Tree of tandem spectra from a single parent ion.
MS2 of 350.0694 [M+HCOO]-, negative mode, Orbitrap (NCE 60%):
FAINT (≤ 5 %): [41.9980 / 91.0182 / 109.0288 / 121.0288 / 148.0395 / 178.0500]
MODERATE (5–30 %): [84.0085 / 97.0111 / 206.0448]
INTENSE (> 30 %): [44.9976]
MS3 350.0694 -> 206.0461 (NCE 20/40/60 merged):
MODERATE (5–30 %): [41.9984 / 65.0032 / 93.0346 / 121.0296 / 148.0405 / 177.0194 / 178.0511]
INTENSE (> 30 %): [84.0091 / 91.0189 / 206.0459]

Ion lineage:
C16H16NO6S- -(C6H8O2S)-> C10H8NO4-
1. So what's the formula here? C15H15NO4S
2. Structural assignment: Cc1ccsc1C(O)CNC(=O)c1ccc2c(c1)OCO2
